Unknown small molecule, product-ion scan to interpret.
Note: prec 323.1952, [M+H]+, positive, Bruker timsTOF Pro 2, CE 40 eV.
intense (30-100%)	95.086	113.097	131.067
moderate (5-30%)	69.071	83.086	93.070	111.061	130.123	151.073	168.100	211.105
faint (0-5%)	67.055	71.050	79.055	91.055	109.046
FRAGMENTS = 211.105 C8H14F3N2O+, 168.100 C7H13F3N+, 131.067 C7H9F2+, 113.097 C7H13O+, 95.086 C7H11+
FORMULA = C15H25F3N2O2
GROUPS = urea, trifluoromethyl
SMILES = CC(NC(=O)NC1CCCC(C(F)(F)F)C1)C1CCOCC1
